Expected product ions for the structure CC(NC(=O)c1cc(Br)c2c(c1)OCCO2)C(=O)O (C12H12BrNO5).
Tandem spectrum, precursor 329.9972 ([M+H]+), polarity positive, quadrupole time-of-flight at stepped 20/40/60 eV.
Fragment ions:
240.950 [100%](C9H6BrO3+) 212.955 [6%](C8H6BrO2+) 184.924 [21%](C6H2BrO2+) 156.965 [2%](C6H6Br+) 156.929 [18%](C5H2BrO+)
CCS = 164.1
